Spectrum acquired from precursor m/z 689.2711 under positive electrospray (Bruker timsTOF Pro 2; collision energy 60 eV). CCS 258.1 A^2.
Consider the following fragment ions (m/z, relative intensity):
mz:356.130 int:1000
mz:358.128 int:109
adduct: [2M+Na]+
neutral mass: 333.1399
formula: C18H23NO3S
rdbe: 8
